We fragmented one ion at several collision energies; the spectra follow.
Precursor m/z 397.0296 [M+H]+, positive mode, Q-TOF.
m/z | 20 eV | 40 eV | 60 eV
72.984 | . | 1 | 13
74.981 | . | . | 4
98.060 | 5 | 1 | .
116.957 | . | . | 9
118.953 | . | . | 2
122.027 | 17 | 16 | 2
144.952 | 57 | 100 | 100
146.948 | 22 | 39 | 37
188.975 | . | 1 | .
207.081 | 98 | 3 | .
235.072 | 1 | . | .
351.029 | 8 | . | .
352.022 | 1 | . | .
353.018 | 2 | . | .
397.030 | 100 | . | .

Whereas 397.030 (C13H18ClN2O6S2+) is the most intense fragment under gentle conditions, 144.952 (C5H2ClOS+) prevails under harsh ones.
formula: C13H17ClN2O6S2
name: 2-(N-{[4-(5-chlorothiophene-2-carbonyl)morpholin-2-yl]methyl}methanesulfonamido)acetic acid
smiles: CS(=O)(=O)N(CC(=O)O)CC1CN(C(=O)c2ccc(Cl)s2)CCO1
